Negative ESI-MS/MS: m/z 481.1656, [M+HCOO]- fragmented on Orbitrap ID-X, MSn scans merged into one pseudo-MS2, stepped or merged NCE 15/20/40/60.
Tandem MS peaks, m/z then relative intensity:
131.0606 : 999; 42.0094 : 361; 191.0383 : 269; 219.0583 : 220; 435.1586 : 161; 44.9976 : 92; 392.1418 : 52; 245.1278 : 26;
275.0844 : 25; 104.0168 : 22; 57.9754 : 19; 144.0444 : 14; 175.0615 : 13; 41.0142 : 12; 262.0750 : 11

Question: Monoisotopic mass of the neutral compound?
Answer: 436.1681
Question: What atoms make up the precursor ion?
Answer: C23H25N6O4S-
Question: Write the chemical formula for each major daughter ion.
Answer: 219.0583 C9H9N5S-
Question: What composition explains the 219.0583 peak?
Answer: C9H9N5S-
Question: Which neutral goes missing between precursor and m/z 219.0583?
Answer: C14H16NO4
Question: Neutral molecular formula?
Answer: C22H24N6O2S
Question: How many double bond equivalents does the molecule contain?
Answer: 14
Question: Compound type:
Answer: Azoles / Tetrazoles
Question: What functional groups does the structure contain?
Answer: amide; methoxy; thioether; benzene ring; indole
Question: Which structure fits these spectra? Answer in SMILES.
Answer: N(CCc1c[nH]c2cc(OC)ccc12)C(=O)C(C)Sc1nnnn1-c1cccc(C)c1
